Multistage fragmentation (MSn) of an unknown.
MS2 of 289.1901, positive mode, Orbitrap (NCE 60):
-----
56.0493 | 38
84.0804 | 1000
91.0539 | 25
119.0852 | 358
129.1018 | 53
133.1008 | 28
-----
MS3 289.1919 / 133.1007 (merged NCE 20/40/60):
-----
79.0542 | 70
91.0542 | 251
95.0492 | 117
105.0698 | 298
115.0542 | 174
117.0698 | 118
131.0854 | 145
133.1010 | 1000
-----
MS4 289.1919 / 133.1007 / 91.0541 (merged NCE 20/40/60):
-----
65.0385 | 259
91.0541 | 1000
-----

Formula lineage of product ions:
C17H25N2O2+, minus C7H12N2O2 gives C10H13+, minus C3H6 gives C7H7+
How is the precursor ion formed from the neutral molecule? [M+H]+. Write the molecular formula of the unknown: C17H24N2O2. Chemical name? 3-(2,4-dimethylphenyl)-N-(2-oxoazepan-3-yl)propanamide. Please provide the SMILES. Cc1ccc(CCC(=O)NC2CCCCNC2=O)c(C)c1.
